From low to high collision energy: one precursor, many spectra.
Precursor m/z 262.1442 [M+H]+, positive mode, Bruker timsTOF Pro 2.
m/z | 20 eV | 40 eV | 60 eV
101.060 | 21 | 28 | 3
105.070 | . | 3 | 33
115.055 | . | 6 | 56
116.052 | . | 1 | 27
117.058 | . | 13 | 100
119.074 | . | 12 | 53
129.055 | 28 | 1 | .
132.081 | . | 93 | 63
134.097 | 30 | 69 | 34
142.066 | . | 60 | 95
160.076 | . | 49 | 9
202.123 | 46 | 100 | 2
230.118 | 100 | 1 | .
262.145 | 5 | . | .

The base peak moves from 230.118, C14H16NO2+, at the lowest energy to 117.058, C8H7N+, at the highest.
{"fragments": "230.118 C14H16NO2+, 202.123 C13H16NO+, 160.076 C10H10NO+, 142.066 C10H8N+, 134.097 C9H12N+, 132.081 C9H10N+, 129.055 C6H9O3+, 119.074 C8H9N+", "formula": "C15H19NO3", "smiles": "COC(=O)CCCC(=O)N1CCc2cc(C)ccc21"}
